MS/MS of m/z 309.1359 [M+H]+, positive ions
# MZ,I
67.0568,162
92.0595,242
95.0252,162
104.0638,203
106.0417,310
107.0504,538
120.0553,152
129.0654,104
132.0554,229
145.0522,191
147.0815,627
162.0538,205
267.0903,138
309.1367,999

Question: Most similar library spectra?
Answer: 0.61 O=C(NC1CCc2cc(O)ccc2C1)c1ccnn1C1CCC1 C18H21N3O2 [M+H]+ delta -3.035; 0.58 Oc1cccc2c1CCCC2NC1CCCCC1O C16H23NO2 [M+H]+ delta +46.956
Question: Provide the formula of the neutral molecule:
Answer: C17H16N4O2
Question: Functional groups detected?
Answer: phenol, benzene ring
Question: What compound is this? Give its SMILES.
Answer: Oc1ccc(C(Cc2nc(-c3cnccn3)no2)C2CC2)cc1
Question: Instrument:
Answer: Bruker timsTOF Pro 2
Question: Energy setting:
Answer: 20/40/60 eV combined
Question: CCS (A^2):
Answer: 250.2
